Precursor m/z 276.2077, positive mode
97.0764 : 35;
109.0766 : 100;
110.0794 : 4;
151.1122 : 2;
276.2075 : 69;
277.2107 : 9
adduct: [M+H]+
candidate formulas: C13H26FN3O2 (-1.8 ppm), C16H25N3O (+2.4 ppm), C15H30ClNO (-4.2 ppm), C9H22FN9 (+8.0 ppm), C13H29N3OS (-9.8 ppm); 6 CHNOPSFCl formulas within 10 ppm
formula: C16H25N3O
fragments: 109.0766 C6H9N2+, 97.0764 C5H9N2+
rdbe: 6
groups: amide; pyrazole
smiles: Cc1n[nH]c(C)c1CNC(=O)C1CC1C1CCCCC1
instrument: Bruker timsTOF Pro 2
collision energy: 20 eV
ccs: 180.4
